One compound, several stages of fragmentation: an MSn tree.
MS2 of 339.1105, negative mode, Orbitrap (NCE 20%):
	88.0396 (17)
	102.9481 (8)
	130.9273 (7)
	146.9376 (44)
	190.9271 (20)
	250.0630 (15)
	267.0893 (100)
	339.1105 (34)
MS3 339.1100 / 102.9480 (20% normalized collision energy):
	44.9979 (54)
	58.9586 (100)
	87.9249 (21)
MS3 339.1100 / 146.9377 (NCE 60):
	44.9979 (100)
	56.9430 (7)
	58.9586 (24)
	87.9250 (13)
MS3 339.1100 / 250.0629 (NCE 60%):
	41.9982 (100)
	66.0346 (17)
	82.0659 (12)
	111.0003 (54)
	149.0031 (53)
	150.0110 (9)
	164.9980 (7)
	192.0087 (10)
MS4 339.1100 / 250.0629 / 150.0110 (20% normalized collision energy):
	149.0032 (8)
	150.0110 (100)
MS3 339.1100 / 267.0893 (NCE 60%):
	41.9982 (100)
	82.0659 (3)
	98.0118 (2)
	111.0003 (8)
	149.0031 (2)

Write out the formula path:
C16H20ClN2O4-, minus C3H7NO2 gives C13H13ClNO2-, minus C5H8O2 gives C8H5ClN-
C16H20ClN2O4-, minus C3H4O2 gives C13H16ClN2O2-
Name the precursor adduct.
[M-H]-
Which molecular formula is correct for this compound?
C16H21ClN2O4
Compound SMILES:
CC(C)CC(NC(=O)c1ccc(Cl)cc1)C(=O)NCCC(=O)O
